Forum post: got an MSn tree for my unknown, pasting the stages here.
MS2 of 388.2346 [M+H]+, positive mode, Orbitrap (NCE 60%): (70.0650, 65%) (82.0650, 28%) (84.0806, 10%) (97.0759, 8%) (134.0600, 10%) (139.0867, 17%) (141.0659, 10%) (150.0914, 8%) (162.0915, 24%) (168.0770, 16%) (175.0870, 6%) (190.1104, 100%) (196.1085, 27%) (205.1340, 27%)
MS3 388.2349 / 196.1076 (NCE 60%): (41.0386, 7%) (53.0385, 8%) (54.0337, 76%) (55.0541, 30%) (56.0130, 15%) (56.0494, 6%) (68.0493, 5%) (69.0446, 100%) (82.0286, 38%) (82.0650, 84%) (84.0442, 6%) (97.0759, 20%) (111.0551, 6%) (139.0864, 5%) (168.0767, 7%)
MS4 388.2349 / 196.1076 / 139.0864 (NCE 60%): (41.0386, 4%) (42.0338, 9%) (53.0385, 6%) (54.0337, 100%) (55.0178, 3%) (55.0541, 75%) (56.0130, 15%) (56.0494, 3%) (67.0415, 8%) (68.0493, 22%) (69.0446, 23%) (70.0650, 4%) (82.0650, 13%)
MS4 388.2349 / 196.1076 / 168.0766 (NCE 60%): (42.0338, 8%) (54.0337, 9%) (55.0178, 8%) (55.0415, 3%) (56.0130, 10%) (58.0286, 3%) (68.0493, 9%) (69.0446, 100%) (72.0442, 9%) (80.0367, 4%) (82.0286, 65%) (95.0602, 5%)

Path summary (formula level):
C20H30N5O3+, minus C11H16N2O gives C9H14N3O2+, minus C2H3NO gives C7H11N2O+
C20H30N5O3+, minus C11H16N2O gives C9H14N3O2+, minus C2H4 gives C7H10N3O2+
1. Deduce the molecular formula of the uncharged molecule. C20H29N5O3
2. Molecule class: Piperazines
3. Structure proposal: COc1ccccc1N1CCN(CCCNc2cc(=O)n(C)c(=O)n2C)CC1
4. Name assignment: urapidil
